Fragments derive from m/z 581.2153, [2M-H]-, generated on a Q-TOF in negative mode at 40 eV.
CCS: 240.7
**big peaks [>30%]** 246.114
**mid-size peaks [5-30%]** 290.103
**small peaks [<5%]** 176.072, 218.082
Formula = C15H17NO5
Groups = carboxylic acid, amide, furan
Name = 5-({4-oxaspiro[bicyclo[3.2.0]heptane-6,1'-cyclobutan]-7-yl}carbamoyl)furan-2-carboxylic acid
Smiles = O=C(O)c1ccc(C(=O)NC2C3CCOC3C23CCC3)o1
